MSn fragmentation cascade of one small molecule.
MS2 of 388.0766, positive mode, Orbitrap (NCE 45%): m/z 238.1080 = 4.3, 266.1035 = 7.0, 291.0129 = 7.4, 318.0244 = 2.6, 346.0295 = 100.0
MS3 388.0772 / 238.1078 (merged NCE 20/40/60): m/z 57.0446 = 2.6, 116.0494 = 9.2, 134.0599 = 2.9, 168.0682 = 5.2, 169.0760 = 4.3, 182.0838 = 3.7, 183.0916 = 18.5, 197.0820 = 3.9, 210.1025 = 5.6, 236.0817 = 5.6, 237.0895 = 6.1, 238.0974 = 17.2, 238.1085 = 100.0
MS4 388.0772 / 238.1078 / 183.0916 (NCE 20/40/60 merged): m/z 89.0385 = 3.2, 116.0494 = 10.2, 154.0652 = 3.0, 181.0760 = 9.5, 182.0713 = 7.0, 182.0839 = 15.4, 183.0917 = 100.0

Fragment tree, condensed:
C17H19BrN5O+, minus C4H7BrO gives C13H12N5+, minus CHN3 gives C12H11N2+
In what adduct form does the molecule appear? [M+H]+
Neutral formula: C17H18BrN5O
2D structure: Cc1nc(-c2cn3c(n2)-c2ccc(Br)cc2OCC3)n(C(C)C)n1
